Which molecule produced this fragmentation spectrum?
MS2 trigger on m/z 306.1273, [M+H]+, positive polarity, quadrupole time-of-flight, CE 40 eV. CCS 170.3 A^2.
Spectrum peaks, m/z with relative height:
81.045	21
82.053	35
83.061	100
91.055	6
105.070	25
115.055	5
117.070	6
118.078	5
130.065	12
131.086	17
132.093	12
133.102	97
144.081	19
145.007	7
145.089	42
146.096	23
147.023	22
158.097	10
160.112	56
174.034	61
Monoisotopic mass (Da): 305.1198
Ion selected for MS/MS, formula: C15H20N3O2S+
Give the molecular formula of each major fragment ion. 160.112 C11H14N+, 133.102 C10H13+, 83.061 C4H7N2+
Peak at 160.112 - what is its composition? C11H14N+
If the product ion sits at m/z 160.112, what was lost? C4H6N2O2S
Q: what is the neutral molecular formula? C15H19N3O2S
Count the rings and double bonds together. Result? 8
Detected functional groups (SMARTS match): sulfonamide; benzene ring; pyrazole
Canonical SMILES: c1(C)cc(C)c2c(c1)CN(S(=O)(=O)c1ccnn1C)CC2
